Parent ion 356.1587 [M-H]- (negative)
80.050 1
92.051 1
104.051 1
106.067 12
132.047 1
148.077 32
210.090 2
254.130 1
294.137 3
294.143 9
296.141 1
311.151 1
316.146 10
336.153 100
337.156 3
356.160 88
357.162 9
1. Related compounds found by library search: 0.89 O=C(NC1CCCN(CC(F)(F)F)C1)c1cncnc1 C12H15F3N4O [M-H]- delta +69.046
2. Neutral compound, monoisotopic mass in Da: 357.1664
3. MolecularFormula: C17H22F3N3O2
4. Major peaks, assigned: 336.153 C17H20F2N3O2-, 316.146 C17H19FN3O2-, 106.067 C7H8N-
5. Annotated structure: FC(F)(F)CN1CCC(CNC(=O)c2cc(NC(C)=O)ccc2C)C1
6. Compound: 5-acetamido-2-methyl-N-{[1-(2,2,2-trifluoroethyl)pyrrolidin-3-yl]methyl}benzamide
7. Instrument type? Bruker timsTOF Pro 2
8. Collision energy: stepped 20/40/60 eV
9. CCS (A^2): 180.2
